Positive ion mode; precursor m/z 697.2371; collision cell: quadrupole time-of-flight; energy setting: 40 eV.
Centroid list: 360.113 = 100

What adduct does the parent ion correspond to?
[2M+Na]+
Neutral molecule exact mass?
337.1238
Determine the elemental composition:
C16H17F2N3O3
Which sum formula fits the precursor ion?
C32H34F4N6NaO6+
